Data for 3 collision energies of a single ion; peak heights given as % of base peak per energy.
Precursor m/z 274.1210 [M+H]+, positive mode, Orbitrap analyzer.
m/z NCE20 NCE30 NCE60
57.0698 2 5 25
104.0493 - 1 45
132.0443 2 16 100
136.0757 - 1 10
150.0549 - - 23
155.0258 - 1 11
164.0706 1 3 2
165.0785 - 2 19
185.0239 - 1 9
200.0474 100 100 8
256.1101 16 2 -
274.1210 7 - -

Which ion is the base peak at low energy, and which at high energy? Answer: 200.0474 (C9H11ClNO2+) and 132.0443 (C8H6NO+), respectively.
Q: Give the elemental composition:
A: C13H20ClNO3
Q: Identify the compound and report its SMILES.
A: COc1c(O)ccc(C(O)CNC(C)(C)C)c1Cl
